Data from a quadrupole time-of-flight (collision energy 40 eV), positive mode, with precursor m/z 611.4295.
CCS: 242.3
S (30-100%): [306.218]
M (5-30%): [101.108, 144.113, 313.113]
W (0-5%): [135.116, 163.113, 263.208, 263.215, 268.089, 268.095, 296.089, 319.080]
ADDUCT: [2M+H]+
FORMULA: C17H27N3O2
SMILES: C1C2CC3CC1CC(C2)C3C(=O)N1CCCN(C(N)=O)CC1
NAME: 4-(adamantane-2-carbonyl)-1,4-diazepane-1-carboxamide
